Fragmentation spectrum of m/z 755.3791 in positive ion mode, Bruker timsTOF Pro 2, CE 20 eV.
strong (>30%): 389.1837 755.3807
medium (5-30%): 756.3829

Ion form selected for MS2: [2M+Na]+
What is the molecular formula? C22H26N2O3
Total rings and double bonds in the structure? 11
